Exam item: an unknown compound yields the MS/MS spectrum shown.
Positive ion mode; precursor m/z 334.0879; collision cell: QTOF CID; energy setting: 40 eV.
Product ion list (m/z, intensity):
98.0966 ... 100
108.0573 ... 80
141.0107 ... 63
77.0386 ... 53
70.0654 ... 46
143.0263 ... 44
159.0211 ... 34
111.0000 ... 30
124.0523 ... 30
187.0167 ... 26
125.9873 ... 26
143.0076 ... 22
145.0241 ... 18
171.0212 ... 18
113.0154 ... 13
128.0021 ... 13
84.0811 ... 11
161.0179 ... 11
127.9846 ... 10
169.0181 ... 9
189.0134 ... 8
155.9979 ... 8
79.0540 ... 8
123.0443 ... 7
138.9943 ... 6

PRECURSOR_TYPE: [M+H]+. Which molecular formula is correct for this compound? C14H20ClNO4S. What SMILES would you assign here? COc1cc(S(=O)(=O)N2CCCCCC2)c(OC)cc1Cl. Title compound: 1-(4-chloro-2,5-dimethoxybenzenesulfonyl)azepane.
